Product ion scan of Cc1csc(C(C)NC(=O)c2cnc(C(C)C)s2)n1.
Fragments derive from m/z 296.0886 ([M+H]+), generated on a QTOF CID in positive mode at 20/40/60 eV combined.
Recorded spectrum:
296.0889 : 14 [C13H18N3OS2+]; 197.0755 : 4 [C9H13N2OS+]; 171.0597 : 3 [C7H11N2OS+]; 154.0331 : 10 [C7H8NOS+]; 128.0539 : 3 [C6H10NS+]; 126.0383 : 100 [C6H8NS+]; 83.9912 : 5 [C3H2NS+]; 73.0116 : 3
CCS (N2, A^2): 172.0
